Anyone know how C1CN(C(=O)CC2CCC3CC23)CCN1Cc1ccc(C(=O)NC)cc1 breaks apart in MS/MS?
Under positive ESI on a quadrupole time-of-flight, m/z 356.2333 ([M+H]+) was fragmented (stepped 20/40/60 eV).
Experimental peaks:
mz 85.076 abund 7, mz 95.086 abund 9, mz 120.081 abund 100, mz 148.076 abund 60, mz 234.161 abund 39, mz 260.140 abund 6, mz 325.191 abund 10, mz 356.234 abund 65
